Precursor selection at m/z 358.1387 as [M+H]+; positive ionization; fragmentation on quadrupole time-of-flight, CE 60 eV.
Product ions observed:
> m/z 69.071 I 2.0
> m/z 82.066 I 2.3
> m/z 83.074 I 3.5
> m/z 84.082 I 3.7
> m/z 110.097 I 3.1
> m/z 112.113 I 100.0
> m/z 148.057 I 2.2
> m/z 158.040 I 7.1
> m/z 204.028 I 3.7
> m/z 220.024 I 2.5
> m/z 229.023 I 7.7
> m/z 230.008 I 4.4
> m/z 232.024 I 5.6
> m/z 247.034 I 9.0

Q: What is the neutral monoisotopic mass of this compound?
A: 357.1311
Q: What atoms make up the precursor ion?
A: C19H21FN3OS+
Q: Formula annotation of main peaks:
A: 247.034 C12H8FN2OS+; 230.008 C12H5FNOS+; 229.023 C12H6FN2S+; 112.113 C7H14N+; 84.082 C5H10N+
Q: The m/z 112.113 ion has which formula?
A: C7H14N+
Q: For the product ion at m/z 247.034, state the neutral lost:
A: C7H13N
Q: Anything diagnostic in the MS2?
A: 84.082 = tetrahydropyridinium (piperidine type)
Q: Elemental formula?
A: C19H20FN3OS
Q: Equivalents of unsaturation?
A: 11
Q: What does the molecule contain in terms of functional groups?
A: tertiary amine, benzene ring, piperidine, thiophene, pyrimidine, aryl fluoride
Q: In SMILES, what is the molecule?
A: CC1CCCN(Cc2nc3cc(-c4ccc(F)cc4)sc3c(=O)[nH]2)C1
Q: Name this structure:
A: 6-(4-fluorophenyl)-2-[(3-methylpiperidin-1-yl)methyl]-3H,4H-thieno[3,2-d]pyrimidin-4-one
